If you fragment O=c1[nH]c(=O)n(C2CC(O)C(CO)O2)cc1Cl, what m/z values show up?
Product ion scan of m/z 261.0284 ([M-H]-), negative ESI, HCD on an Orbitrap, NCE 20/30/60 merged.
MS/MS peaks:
41.998 100
127.990 6
144.981 19
170.996 56
213.007 2
218.022 3
261.027 75
